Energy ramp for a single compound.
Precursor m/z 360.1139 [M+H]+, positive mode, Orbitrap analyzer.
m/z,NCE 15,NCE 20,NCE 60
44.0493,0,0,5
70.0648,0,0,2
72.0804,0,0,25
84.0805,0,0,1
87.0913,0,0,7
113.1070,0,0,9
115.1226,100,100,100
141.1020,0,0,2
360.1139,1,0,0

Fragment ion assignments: 115.1226 C6H15N2+, 72.0804 C4H10N+
What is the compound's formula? C15H22ClN3O3S
Connectivity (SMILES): CCN1CCN(C(=O)NCCS(=O)(=O)c2ccc(Cl)cc2)CC1
